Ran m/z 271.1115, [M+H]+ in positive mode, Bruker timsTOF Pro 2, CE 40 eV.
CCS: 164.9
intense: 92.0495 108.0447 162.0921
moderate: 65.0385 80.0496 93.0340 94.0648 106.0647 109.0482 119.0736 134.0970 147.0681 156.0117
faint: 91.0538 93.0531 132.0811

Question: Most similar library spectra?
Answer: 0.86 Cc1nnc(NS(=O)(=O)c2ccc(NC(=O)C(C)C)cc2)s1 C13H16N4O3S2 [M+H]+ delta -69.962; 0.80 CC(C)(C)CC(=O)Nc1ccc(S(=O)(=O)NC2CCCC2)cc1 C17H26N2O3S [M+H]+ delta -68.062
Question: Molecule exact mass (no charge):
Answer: 270.1038
Question: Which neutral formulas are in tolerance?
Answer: C12H18N2O3S (+1.5 ppm), C15H14F4 (+3.9 ppm), C13H11FN6 (+4.8 ppm), C12H15FN2O4 (+9.8 ppm); 28 CHNOPSFCl formulas within 10 ppm
Question: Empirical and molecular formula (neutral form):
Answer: C12H18N2O3S
Question: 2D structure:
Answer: CCCC(=O)Nc1ccc(S(=O)(=O)N(C)C)cc1
